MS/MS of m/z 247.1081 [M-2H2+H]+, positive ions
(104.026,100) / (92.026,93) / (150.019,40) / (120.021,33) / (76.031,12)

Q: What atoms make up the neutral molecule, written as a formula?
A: C13H18N2O3
Q: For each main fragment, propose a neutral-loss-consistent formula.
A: 104.026 C7H4O+, 92.026 C6H4O+, 76.031 C6H4+
Q: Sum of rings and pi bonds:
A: 6
Q: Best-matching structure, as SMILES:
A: O=C(CNC(=O)Cc1cccc(OC)c1)N(C)C
Q: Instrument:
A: Bruker timsTOF Pro 2
Q: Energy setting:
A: 40 eV
Q: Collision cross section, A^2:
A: 156.9
